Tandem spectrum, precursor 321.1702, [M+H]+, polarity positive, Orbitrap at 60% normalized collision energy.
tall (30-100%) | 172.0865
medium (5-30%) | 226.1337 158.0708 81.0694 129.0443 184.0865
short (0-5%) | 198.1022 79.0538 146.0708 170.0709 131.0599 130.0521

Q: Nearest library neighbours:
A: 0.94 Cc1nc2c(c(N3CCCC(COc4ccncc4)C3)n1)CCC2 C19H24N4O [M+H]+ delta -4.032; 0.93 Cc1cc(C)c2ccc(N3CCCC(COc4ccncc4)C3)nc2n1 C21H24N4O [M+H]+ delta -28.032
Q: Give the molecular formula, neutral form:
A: C19H20N4O
Q: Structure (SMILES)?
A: c1ccc2c(N3CCCC(COc4ccncc4)C3)ncnc2c1
